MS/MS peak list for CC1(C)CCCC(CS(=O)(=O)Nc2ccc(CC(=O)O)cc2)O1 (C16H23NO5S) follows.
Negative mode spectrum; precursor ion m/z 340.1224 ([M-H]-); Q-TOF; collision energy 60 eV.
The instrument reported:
big peaks (>30%): 149.048 | mid-size peaks (5-30%): 63.964,104.050,106.067 | small peaks (<5%): 78.974,91.043,92.051,191.076
CCS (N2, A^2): 184.9
